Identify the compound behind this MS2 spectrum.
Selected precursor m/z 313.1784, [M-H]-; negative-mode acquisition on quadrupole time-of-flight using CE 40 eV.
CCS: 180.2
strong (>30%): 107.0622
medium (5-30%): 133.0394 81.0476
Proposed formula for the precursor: C16H21N6O-
From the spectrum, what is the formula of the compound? C16H22N6O
How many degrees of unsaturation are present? 9
Q: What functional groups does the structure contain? tertiary amine, urea, pyridine, piperazine, imidazole
Suggested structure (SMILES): Cc1cc(NC(=O)N2CCN(C)C(c3nccn3C)C2)ccn1
